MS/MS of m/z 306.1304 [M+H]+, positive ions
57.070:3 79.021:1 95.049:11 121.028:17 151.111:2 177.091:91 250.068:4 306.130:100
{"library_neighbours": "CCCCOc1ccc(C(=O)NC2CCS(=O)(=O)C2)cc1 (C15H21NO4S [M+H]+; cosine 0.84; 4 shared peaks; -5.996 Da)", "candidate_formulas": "C17H17F2NO2 (+1.3 ppm), C12H15N7O3 (-1.7 ppm), C9H21F2N3O4S (+3.4 ppm); 17 CHNOPSFCl formulas within 5 ppm", "formula": "C17H17F2NO2", "diagnostic_ions": "57.070 = butyl cation", "class": "Benzenoids > Benzene and substituted derivatives > Anilides", "smiles": "CCCCOc1ccc(C(=O)Nc2ccc(F)cc2F)cc1", "instrument": "Orbitrap ID-X", "collision_energy": "20% (normalized)"}
